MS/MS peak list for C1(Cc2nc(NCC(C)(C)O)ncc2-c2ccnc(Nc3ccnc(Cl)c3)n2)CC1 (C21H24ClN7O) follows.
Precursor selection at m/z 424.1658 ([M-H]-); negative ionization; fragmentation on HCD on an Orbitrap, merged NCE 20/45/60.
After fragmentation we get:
{"msms": [[113.0718, 8], [127.0066, 7, "C5H4ClN2-"], [152.0020, 28], [283.0748, 9], [310.0616, 2, "C14H9ClN7-"], [310.0851, 5], [311.0681, 3], [322.0602, 3, "C15H9ClN7-"], [339.1112, 2], [366.1232, 5, "C18H17ClN7-"], [424.1641, 100, "C21H23ClN7O-"]]}
